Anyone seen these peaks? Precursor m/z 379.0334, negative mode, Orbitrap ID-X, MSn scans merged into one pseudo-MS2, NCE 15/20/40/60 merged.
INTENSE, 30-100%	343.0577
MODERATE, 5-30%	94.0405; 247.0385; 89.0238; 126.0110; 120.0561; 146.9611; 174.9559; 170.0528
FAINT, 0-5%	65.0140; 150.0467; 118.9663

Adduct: [M+Cl]-
Which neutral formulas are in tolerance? C13H16ClF3O5 (+0.5 ppm), C14H12ClF3N4O (-3.4 ppm), C11H15F3N2O5S (-4.0 ppm), C10H18Cl2N4O5 (-4.1 ppm), C20H9F5 (+4.5 ppm); 61 CHNOPSFCl formulas within 5 ppm
Predicted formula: C14H12ClF3N4O
Q: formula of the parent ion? C14H12Cl2F3N4O-
MS2 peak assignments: 343.0577 C14H11ClF3N4O-, 247.0385 C11H8ClN4O-, 170.0528 C7H6F2N3-, 150.0467 C7H5FN3-, 120.0561 C6H6N3-, 94.0405 C4H4N3-, 65.0140 C3HN2-
Assigned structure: O=C(Nc1ccc(Cl)cc1)c1cnn2c1NCCC2C(F)(F)F
